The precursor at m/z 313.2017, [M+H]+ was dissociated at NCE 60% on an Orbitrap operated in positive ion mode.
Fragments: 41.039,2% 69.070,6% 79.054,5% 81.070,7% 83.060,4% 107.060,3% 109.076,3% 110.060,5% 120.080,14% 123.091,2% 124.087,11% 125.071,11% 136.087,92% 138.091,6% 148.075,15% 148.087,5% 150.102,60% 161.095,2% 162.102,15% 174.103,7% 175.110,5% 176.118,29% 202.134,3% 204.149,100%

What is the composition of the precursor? C18H25N4O+
Can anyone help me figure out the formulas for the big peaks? 204.149 C12H18N3+; 176.118 C10H14N3+; 150.102 C8H12N3+; 148.075 C9H10NO+; 136.087 C7H10N3+
Give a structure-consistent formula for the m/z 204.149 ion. C12H18N3+
What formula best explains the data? C18H24N4O
Propose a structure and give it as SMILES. Cc1cc(C)nc(N2CCC(COc3ncccc3C)CC2)n1
